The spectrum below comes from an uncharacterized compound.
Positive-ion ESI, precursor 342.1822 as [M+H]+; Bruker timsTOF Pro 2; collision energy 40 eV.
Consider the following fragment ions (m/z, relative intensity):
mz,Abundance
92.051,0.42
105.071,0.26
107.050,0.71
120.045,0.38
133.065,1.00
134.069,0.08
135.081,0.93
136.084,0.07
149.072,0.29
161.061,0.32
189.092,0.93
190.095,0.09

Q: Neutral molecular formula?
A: C19H23N3O3
Q: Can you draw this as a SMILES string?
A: CCOc1ccc(CC(CNC(=O)c2cccc(C)n2)C(N)=O)cc1
Q: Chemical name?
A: 2-[(4-ethoxyphenyl)methyl]-3-[(6-methylpyridin-2-yl)formamido]propanamide
